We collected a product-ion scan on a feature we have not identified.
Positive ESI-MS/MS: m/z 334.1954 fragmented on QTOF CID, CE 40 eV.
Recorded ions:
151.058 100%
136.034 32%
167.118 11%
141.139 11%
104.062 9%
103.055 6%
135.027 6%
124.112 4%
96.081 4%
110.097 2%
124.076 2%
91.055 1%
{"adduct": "[M+H]+", "precursor_ion": "C18H28N3OS+", "formula": "C18H27N3OS", "smiles": "C1CN(C)CC2C1CCN2C(=O)NC(C)c1ccc(SC)cc1"}
